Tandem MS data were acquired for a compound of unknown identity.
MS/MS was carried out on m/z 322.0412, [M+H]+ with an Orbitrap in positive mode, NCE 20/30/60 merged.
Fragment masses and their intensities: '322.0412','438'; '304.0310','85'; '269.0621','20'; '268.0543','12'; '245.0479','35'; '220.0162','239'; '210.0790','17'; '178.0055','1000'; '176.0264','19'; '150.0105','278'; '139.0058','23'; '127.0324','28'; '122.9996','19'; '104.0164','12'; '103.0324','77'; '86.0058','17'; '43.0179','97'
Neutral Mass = 321.0339
Precursor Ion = C14H13ClN3O2S+
Neutral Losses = H2O (water) to 304.0310
Formula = C14H12ClN3O2S
Smiles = C(=O)(NC1=NCCS1)c1c(-c2ccccc2Cl)noc1C
